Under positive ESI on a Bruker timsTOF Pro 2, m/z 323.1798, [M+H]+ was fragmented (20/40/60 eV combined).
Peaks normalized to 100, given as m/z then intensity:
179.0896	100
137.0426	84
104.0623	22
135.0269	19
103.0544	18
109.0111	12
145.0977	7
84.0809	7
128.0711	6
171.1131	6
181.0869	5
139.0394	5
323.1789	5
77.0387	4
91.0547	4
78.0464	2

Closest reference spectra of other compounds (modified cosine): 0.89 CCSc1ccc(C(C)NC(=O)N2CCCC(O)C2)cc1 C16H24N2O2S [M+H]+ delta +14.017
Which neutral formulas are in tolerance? C15H31O3PS (-2.0 ppm), C17H26N2O2S (+3.2 ppm), C13H26N2O7 (-4.6 ppm), C15H28FO4P (+5.0 ppm), C19H27ClO2 (+8.0 ppm); 28 CHNOPSFCl formulas within 10 ppm
Based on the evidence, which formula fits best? C17H26N2O2S
What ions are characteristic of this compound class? 91.0547 = benzyl/tropylium; 84.0809 = tetrahydropyridinium (piperidine type); 77.0387 = phenyl
Groups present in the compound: alcohol; urea; thioether; benzene ring; piperidine
Which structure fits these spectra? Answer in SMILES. CC(C)Sc1ccc(C(C)NC(=O)N2CCCC(O)C2)cc1
